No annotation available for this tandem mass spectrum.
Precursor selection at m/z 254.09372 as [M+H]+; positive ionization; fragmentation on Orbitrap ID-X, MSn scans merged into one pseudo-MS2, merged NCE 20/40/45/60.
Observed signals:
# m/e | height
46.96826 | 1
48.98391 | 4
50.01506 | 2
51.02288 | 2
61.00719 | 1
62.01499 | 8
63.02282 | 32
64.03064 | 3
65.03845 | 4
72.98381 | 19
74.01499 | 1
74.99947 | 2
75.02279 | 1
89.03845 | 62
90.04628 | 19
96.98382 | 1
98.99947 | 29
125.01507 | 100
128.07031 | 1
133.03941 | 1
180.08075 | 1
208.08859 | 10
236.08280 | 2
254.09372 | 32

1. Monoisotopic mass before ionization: 253.0870
2. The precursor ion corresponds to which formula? C13H17ClNO2+
3. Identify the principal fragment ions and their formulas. 208.08859 C12H15ClN+; 125.01507 C7H6Cl+; 90.04628 C7H6+; 89.03845 C7H5+; 63.02282 C5H3+
4. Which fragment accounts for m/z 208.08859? C12H15ClN+
5. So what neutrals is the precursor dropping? CH2O2 (formic acid (or H2O + CO)) to 208.08859
6. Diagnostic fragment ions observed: 125.01507 = chlorobenzyl
7. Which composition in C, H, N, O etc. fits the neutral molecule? C13H16ClNO2
8. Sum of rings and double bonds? 6
9. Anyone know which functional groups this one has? carboxylic acid, tertiary amine, benzene ring, piperidine, aryl chloride
10. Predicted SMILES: O=C(O)C1CCCN(Cc2ccccc2Cl)C1
